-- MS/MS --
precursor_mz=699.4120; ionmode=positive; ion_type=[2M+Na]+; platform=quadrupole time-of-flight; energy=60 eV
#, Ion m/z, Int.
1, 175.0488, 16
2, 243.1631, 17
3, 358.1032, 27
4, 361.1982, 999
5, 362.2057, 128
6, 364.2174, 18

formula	C20H26N4O
fragments	361.1982 C20H26N4NaO+
